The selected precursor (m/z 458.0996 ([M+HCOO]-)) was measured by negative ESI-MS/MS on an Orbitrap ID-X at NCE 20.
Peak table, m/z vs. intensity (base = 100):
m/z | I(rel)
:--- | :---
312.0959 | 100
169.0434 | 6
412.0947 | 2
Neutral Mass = 413.1021
Candidate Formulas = C17H29Cl2NO2S2 (-0.7 ppm), C16H21ClN5O4P (-1.4 ppm), C18H18F3N3O3S (-1.7 ppm), C20H16FN3O6 (-2.2 ppm), C11H23F3N3O6PS (+4.0 ppm); 105 CHNOPSFCl formulas within 5 ppm
Formula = C18H18F3N3O3S
Precursor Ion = C19H19F3N3O5S-
Smiles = CC(C)c1cc(=O)n2c(n1)SCC2CC(=O)Nc1ccc(OC(F)(F)F)cc1
